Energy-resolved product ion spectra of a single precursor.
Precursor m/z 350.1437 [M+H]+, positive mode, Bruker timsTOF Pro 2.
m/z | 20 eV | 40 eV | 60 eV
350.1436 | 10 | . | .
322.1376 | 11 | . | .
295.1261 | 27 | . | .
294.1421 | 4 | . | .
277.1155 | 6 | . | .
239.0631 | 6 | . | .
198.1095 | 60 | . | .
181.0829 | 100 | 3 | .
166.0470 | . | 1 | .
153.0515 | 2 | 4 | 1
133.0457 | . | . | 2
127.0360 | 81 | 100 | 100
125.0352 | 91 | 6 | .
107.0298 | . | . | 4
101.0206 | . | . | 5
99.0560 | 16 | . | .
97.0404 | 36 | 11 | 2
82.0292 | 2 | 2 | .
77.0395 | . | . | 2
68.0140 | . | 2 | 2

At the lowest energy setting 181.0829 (C11H11F2+) is the base peak; at the highest, 127.0360 (C7H5F2+) is.
What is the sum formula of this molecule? C16H17F2N5O2
Deduced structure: NC(=O)Cn1cc(C(=O)NCC2(c3c(F)cccc3F)CCC2)nn1
